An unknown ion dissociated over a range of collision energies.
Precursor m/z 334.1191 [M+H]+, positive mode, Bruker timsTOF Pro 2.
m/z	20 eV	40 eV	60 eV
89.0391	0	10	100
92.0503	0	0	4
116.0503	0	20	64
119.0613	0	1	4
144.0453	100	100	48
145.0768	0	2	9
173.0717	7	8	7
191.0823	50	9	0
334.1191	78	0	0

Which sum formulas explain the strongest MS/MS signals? 191.0823 C10H11N2O2+, 144.0453 C9H6NO+, 116.0503 C8H6N+. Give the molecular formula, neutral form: C19H15N3O3. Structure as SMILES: Cc1cccn2c(=O)cc(COC(=O)c3cc4ccccc4[nH]3)nc12. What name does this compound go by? {9-methyl-4-oxo-4H-pyrido[1,2-a]pyrimidin-2-yl}methyl 1H-indole-2-carboxylate.
